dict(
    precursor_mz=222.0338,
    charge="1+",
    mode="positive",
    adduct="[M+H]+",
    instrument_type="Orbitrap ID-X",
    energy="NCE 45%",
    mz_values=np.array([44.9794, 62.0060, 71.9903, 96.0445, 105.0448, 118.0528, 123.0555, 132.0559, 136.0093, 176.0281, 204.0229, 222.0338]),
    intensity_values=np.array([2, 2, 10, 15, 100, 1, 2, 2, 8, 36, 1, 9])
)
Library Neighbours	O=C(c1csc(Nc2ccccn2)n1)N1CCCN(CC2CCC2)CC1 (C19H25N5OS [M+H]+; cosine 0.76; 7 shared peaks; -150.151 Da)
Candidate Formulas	C4H10F3N3S2 (-1.4 ppm), C6H8FN3O3S (-2.3 ppm), C9H7N3O2S (+2.8 ppm), C8H9ClFNO3 (+4.6 ppm), C7H12NO3PS (-4.6 ppm); 8 CHNOPSFCl formulas within 5 ppm
Formula	C9H7N3O2S
Precursor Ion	C9H8N3O2S+
Fragments	176.0281 C8H6N3S+
Neutral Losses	CH2O2 (formic acid (or H2O + CO)) to 176.0281
Smiles	O=C(O)c1csc(Nc2ccccn2)n1
